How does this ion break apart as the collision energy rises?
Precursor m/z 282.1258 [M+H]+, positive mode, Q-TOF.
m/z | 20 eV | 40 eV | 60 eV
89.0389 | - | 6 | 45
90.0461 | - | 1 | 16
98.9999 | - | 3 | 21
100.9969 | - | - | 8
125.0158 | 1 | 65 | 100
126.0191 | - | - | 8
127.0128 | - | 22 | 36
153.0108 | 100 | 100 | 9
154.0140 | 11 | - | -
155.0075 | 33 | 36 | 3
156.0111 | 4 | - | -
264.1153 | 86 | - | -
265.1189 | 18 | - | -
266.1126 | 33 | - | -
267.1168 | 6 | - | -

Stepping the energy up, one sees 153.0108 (C8H6ClO+) lose its lead to 125.0158 (C7H6Cl+).
Which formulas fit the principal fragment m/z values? 264.1153 C15H19ClNO+, 153.0108 C8H6ClO+, 125.0158 C7H6Cl+, 89.0389 C7H5+. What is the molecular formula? C15H20ClNO2. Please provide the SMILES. Cc1cc(Cl)cc(C(=O)N2CCCC2C(C)(C)O)c1. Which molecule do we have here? 2-[1-(3-chloro-5-methylbenzoyl)pyrrolidin-2-yl]propan-2-ol.
